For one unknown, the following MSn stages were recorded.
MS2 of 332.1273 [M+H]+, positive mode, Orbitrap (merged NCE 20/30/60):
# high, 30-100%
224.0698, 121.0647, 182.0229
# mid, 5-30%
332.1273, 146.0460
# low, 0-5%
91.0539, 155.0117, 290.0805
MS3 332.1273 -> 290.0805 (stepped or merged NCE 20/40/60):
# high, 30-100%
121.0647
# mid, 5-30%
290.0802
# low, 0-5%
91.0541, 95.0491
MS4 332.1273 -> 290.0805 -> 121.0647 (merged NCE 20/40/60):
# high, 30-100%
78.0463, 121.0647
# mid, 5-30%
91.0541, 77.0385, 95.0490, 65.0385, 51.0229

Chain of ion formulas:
C16H19ClN5O+ -(C3H6)-> C13H13ClN5O+ -(C5H4ClN5)-> C8H9O+
formula: C16H18ClN5O
smiles: COc1ccc(CNc2nc(Cl)nc3c2ncn3C(C)C)cc1
